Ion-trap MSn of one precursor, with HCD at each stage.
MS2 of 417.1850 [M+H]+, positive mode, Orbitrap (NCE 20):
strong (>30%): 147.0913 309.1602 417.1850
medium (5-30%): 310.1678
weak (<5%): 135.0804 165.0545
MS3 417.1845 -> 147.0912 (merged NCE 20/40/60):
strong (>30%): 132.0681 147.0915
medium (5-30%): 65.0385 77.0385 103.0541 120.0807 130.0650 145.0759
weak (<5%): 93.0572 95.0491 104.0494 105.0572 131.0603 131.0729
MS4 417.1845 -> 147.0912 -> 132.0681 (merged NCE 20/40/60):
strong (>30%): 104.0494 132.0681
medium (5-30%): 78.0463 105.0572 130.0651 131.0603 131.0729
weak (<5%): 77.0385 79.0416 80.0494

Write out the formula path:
C22H29N2O4S+ -(C13H18O4S)-> C9H11N2+ -(CH3)-> C8H8N2+
FORMULA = C22H28N2O4S
SMILES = CCCS(=O)(=O)N1CCCc2cc(NC(=O)Cc3ccc(OCC)cc3)ccc21
